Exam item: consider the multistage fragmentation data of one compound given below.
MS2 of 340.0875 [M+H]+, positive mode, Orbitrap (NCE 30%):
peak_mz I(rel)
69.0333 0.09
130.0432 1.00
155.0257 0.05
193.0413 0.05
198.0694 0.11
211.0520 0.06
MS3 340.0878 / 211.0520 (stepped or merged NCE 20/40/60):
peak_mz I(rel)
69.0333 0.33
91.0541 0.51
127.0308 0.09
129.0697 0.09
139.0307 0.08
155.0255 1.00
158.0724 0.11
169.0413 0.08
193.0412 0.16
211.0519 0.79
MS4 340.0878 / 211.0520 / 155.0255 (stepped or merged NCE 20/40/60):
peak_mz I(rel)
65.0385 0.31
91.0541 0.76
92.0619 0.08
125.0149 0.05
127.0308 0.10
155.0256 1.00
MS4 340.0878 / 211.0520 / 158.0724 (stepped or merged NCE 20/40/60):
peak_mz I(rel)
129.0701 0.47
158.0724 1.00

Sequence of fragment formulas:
C15H19ClN3O2S+, minus C4H7N3S gives C11H12ClO2+, minus C3H4O gives C8H8ClO+
C15H19ClN3O2S+, minus C4H7N3S gives C11H12ClO2+, minus ClH2O gives C11H10O+
- MolecularFormula: C15H18ClN3O2S
- SMILES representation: CCc1nnc(NC(=O)CCCOc2ccc(Cl)cc2C)s1
